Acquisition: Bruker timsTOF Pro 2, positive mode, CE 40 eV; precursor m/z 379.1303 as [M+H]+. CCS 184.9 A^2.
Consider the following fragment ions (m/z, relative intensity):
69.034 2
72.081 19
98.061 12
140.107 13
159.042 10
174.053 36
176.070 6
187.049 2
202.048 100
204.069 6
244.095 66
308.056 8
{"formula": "C16H21F3N2O3S", "smiles": "Cc1cc(NC(=O)CCCS(=O)(=O)N2CCCC2)cc(C(F)(F)F)c1"}
